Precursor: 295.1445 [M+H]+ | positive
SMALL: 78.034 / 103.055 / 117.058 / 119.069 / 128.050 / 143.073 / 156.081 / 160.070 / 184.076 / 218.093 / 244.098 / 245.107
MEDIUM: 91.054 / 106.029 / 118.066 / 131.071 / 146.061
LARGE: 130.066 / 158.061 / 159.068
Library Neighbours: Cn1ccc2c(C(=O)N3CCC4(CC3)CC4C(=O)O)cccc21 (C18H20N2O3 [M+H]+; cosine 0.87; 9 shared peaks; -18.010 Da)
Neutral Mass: 294.1368
Formula: C18H18N2O2
Fragments: 245.107 C17H13N2+, 158.061 C10H8NO+, 156.081 C11H10N+, 146.061 C9H8NO+, 143.073 C10H9N+, 130.066 C9H8N+, 118.066 C8H8N+, 91.054 C7H7+
Diagnostic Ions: 91.054 = benzyl/tropylium
Rdbe: 11
Smiles: COCc1ccccc1NCc1ccc(-c2cccnc2)o1
Instrument: Bruker timsTOF Pro 2
Collision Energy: 40 eV
Ccs: 167.6
